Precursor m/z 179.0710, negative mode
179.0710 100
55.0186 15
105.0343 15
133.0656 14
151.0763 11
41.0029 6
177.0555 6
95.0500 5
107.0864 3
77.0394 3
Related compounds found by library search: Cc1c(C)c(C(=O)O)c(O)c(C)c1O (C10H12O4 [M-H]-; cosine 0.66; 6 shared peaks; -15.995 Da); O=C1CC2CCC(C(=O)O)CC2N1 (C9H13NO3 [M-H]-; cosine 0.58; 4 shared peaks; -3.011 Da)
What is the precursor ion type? [M-H]-
Formulas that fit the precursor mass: C8H14F2S (-0.8 ppm), C10H12O3 (-2.0 ppm), C5H13ClN4O (+2.7 ppm)
Elemental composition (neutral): C10H12O3
Determine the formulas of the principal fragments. 151.0763 C9H11O2-; 133.0656 C9H9O-; 107.0864 C8H11-; 105.0343 C7H5O-; 95.0500 C6H7O-; 77.0394 C6H5-
2D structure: c1c(O)c(C)c(O)c(C=O)c1CC
Instrument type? Orbitrap ID-X
Collision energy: merged NCE 20/45/60
